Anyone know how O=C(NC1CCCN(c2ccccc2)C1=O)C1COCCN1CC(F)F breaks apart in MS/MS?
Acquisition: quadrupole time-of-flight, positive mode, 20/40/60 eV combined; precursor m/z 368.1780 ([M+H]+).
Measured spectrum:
94.0470 [4]
120.0628 [7]
122.0783 [10]
146.0976 [3]
150.0733 [100]
191.1187 [17]
368.1787 [7]
